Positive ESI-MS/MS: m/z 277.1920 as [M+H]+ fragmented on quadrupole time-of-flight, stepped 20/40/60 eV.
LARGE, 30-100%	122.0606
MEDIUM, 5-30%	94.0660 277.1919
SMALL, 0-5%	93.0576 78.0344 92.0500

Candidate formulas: C16H24N2O2 (+3.4 ppm), C11H25ClN6 (+6.5 ppm), C13H28N2O2S (-8.8 ppm), C9H21FN8O (+9.0 ppm); 9 CHNOPSFCl formulas within 10 ppm
Molecular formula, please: C16H24N2O2
Exercise: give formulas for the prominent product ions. 122.0606 C7H8NO+; 94.0660 C6H8N+
Rings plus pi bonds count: 6
Output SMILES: COc1ccc(CNC2C3CCCOC3C2(C)C)cn1
